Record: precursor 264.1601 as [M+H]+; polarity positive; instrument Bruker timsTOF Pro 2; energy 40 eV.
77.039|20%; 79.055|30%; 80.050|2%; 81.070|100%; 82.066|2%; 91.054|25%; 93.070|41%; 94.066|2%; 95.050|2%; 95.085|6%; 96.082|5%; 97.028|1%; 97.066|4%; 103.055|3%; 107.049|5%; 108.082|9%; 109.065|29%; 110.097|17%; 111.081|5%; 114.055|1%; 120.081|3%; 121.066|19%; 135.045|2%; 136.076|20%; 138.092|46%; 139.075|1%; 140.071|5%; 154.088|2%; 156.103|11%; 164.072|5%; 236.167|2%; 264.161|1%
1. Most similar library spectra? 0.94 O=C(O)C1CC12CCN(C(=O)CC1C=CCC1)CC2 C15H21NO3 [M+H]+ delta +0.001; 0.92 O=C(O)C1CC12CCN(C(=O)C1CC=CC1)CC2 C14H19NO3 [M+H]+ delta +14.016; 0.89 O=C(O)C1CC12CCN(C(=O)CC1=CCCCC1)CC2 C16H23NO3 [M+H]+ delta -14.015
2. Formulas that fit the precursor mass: C12H22FNO4 (-1.8 ppm), C15H21NO3 (+2.6 ppm), C13H23F2NS (+3.4 ppm), C10H22ClN5O (+5.8 ppm), C13H18FN5 (-6.8 ppm); 8 CHNOPSFCl formulas within 10 ppm
3. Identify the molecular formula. C15H21NO3
4. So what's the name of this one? 6-(cyclohex-3-ene-1-carbonyl)-6-azaspiro[2.5]octane-1-carboxylic acid
5. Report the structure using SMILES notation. O=C(O)C1CC12CCN(C(=O)C1CC=CCC1)CC2
